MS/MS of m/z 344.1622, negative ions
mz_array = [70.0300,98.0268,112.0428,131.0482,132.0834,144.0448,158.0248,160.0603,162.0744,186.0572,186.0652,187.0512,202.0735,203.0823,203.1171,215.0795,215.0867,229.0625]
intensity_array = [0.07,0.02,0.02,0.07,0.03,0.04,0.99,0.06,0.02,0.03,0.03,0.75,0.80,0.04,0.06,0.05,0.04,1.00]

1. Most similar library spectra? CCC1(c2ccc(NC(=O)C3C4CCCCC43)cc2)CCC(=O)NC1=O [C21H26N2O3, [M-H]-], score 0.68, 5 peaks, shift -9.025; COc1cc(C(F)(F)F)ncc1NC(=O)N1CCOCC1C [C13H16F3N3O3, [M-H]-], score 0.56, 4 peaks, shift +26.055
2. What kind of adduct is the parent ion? [M-H]-
3. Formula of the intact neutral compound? C18H23N3O4
4. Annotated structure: CCC(=O)NCC(=O)Nc1ccc(C2(CC)CCC(=O)NC2=O)cc1
5. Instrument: Bruker timsTOF Pro 2
6. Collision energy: 60 eV
7. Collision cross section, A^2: 193.6
